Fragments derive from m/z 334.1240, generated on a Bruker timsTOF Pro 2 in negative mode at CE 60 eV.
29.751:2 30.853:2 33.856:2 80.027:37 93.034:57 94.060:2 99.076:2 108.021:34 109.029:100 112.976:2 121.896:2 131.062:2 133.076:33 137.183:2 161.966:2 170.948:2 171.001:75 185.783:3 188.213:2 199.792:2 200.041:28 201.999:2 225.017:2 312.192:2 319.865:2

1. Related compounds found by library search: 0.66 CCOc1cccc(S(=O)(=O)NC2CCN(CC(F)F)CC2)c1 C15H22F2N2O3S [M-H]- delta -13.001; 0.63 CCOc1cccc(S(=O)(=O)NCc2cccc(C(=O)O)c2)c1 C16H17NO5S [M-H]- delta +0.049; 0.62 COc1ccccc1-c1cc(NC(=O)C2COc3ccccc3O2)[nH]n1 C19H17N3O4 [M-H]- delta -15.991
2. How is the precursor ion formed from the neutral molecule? [M-H]-
3. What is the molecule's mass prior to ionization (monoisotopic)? 335.1304
4. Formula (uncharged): C16H21N3O3S
5. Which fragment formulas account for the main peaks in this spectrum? 133.076 C8H9N2-; 93.034 C6H5O-
6. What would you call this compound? 3-ethoxy-N-({5H,6H,7H,8H-imidazo[1,2-a]pyridin-7-yl}methyl)benzene-1-sulfonamide
7. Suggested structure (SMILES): CCOc1cccc(S(=O)(=O)NCC2CCn3ccnc3C2)c1
